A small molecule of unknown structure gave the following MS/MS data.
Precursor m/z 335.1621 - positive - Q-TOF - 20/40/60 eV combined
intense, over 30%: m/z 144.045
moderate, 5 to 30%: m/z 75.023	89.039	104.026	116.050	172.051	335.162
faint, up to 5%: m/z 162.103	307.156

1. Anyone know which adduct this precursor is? [M+H]+
2. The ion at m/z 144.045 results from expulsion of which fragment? C9H13N5
3. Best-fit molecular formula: C18H18N6O
4. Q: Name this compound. 2-{1-[4-(1H-1,2,3-triazol-1-yl)benzoyl]piperidin-2-yl}pyrimidine
5. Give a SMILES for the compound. c1cnc(C2CCCCN2C(=O)c2ccc(-n3ccnn3)cc2)nc1
